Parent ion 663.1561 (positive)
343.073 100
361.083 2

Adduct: [2M+Na]+
What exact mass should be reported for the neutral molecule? 320.0831
From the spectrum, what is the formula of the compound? C15H16N2O4S
Instrument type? Bruker timsTOF Pro 2
Energy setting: 40 eV
Collision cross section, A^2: 271.2
